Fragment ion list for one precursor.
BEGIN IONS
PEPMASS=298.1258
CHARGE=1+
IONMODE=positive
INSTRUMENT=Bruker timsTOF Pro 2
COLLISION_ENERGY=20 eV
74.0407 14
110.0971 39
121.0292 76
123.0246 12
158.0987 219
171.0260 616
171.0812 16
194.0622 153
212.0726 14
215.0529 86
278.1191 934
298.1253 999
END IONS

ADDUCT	[M+H]+
FORMULA	C15H17F2NO3
SMILES	C1N(C(=O)c2ccccc2OC(F)F)CCOC12CCC2
